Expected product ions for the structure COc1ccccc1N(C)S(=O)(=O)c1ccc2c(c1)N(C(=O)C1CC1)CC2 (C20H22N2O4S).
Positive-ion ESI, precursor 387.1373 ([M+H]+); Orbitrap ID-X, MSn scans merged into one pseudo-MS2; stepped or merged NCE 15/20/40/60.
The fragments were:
	137.083=1.00
	122.060=0.71
	94.065=0.53
	65.039=0.15
	95.049=0.14
	67.054=0.09
	52.031=0.06
	77.039=0.05
	53.039=0.03
	51.023=0.03
	136.076=0.02
